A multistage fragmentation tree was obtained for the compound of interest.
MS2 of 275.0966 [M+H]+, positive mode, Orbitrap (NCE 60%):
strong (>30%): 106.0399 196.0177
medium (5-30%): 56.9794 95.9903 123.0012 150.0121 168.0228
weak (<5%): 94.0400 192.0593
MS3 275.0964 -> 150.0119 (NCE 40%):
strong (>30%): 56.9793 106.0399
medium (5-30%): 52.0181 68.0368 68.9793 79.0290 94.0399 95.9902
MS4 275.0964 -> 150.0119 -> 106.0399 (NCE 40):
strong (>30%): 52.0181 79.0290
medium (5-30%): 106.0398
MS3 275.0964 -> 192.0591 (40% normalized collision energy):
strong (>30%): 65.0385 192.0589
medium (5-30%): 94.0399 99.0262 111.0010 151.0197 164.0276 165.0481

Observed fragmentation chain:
C13H15N4OS+ -(C7H11NO)-> C6H4N3S+ -(CS)-> C5H4N3+
formula: C13H14N4OS
smiles: C=CCN(C(=O)c1csc(-c2cnc[nH]2)n1)C1CC1
